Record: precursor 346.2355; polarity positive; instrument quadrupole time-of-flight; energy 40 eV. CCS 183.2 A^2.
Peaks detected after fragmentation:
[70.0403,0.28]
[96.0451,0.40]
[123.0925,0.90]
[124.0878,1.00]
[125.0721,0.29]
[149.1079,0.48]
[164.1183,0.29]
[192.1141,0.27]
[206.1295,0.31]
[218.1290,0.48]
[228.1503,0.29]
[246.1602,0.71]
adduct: [M+H]+
formula: C17H27N7O
groups: lactam, secondary amine, pyrazole
smiles: Cc1nn(C)c(C)c1C1C(NC(C)CCn2cncn2)CC(=O)N1C
